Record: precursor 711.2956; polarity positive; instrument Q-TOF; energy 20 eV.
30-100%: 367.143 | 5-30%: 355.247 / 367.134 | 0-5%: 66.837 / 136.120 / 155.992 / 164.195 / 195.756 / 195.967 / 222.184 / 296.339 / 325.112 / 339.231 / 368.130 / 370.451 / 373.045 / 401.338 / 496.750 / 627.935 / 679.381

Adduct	[2M+Na]+
Neutral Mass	344.1536
Formula	C19H21FN2O3
Precursor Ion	C38H42F2N4NaO6+
Fragments	367.143 C19H21FN2NaO3+
Smiles	O=C(C(O)Cc1ccccc1)N1CCC(Oc2ncccc2F)CC1
Name	(2S)-1-{4-[(3-fluoropyridin-2-yl)oxy]piperidin-1-yl}-2-hydroxy-3-phenylpropan-1-one
